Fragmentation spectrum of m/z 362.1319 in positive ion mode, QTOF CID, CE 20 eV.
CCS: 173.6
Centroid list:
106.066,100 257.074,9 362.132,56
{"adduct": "[M+H]+", "formula": "C18H17F2N3O3", "fragments": "257.074 C11H11F2N2O3+; 106.066 C7H8N+", "smiles": "c1cc(F)c2c(c1F)OC1CN(C(=O)NCCc3ccncc3)CC1O2"}
